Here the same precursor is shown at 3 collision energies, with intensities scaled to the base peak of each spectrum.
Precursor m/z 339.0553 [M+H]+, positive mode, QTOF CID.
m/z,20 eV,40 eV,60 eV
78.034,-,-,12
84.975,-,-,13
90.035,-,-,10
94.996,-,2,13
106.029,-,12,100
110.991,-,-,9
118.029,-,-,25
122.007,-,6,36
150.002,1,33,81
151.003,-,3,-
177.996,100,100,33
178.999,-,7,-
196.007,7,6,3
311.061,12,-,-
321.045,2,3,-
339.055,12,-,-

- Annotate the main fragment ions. 311.061 C15H11N4O2S+, 177.996 C8H4NO2S+, 150.002 C7H4NOS+, 122.007 C6H4NS+, 118.029 C7H4NO+, 90.035 C6H4N+
- Which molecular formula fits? C16H10N4O3S
- Deduced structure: c1(-c2ccoc2)nc(C(=O)Nc2cccc(-c3nnco3)c2)cs1
